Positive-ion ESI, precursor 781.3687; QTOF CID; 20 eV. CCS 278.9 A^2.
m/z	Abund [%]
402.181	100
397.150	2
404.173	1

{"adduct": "[2M+Na]+", "formula": "C22H25N3O3"}
